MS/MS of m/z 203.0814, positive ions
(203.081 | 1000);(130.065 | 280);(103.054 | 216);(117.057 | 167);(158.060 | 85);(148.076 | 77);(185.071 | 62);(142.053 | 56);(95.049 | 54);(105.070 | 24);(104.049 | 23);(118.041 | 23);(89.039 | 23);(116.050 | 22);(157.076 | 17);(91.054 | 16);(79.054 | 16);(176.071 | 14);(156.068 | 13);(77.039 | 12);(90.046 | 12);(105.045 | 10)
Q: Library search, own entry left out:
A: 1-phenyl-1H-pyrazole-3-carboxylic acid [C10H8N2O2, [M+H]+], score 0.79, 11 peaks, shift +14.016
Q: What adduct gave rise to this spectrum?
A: [M+H]+
Q: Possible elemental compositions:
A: C11H10N2O2 (-0.5 ppm), C8H14ClF3 (+2.5 ppm), C6H11ClN6 (+3.7 ppm)
Q: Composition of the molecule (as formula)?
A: C11H10N2O2
Q: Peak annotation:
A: 185.071 C11H9N2O+, 142.053 C9H6N2+, 103.054 C8H7+, 95.049 C6H7O+
Q: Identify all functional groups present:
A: carboxylic acid; benzene ring; imidazole
Q: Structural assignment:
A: Cc1ccc(-n2ccnc2)c(C(=O)O)c1
Q: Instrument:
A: Orbitrap ID-X
Q: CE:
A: NCE 20/45/60 merged
